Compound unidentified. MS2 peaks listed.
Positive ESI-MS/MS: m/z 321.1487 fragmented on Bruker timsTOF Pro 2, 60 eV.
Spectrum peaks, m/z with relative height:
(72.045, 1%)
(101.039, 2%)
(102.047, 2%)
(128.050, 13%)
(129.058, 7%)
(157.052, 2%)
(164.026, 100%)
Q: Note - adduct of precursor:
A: [M+H]+
Q: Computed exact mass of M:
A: 320.1404
Q: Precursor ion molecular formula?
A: C16H22ClN4O+
Q: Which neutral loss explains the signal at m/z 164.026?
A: C7H15N3O
Q: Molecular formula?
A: C16H21ClN4O
Q: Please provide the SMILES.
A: O=C(Cc1c[nH]c2cc(Cl)ccc12)NCCN1CCNCC1
